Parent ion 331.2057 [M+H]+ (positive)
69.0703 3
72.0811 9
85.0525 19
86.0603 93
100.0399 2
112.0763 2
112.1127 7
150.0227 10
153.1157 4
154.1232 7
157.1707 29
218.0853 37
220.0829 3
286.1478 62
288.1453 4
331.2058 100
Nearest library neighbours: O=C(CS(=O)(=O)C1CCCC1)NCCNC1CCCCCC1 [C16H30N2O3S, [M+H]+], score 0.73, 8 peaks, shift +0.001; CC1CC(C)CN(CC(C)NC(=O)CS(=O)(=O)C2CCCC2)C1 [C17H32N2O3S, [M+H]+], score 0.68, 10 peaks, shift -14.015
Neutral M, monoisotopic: 330.1977
Elemental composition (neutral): C16H30N2O3S
Structure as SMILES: CN(C)CCN(C(=O)CS(=O)(=O)C1CCCC1)C1CCCC1
Instrument: Bruker timsTOF Pro 2
Collision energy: 20/40/60 eV combined
Collision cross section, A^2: 176.5
